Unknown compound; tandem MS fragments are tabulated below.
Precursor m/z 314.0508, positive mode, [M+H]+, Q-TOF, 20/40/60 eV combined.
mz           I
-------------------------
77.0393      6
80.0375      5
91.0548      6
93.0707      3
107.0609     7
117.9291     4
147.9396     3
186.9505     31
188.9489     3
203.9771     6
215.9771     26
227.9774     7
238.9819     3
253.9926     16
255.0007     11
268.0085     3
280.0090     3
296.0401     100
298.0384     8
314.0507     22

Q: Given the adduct [M+H]+, what is the neutral mass? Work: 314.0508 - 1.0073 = 313.0435 Da.
The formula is C12H16BrN3O2 (+3.0 ppm, RDBE 6).
Fragment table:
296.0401 C12H15BrN3O+, loss of water (H2O)
253.9926 C9H9BrN3O+, loss of C3H8O
227.9774 C7H7BrN3O+, loss of C5H10O
215.9771 C6H7BrN3O+, loss of C6H10O
186.9505 C5H4BrN2O+, loss of C7H13NO
91.0548 C7H7+, loss of C5H10BrN3O2
77.0393 C6H5+, loss of C6H12BrN3O2
Here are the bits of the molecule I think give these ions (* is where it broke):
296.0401 *C1(C2CC2)CCN(c2ncc(Br)c(OC)n2)C1
253.9926 *C1(*)CCN(c2ncc(Br)c(OC)n2)C1
186.9505 *c1ncc(Br)c(OC)n1
Identified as COc1nc(N2CCC(O)(C3CC3)C2)ncc1Br (molecular formula C12H16BrN3O2).
